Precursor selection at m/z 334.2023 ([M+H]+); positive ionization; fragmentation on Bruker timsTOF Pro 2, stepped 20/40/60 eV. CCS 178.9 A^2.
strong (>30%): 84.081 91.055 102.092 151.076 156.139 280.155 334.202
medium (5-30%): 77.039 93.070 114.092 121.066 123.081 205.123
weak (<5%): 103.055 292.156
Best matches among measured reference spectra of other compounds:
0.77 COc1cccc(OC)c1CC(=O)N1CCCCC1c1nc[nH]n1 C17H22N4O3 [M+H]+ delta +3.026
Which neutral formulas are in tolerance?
C12H27N7O2S (+1.0 ppm), C19H27NO4 (+3.0 ppm), C19H28ClN3 (-6.5 ppm), C12H24FN7O3 (+7.7 ppm); 21 CHNOPSFCl formulas within 10 ppm
Top-ranked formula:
C19H27NO4
What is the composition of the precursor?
C19H28NO4+
Characteristic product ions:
91.055 = benzyl/tropylium, 84.081 = tetrahydropyridinium (piperidine type), 77.039 = phenyl
Structural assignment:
COc1cccc(OC)c1CC(=O)N1CCCC(OCC2CC2)C1
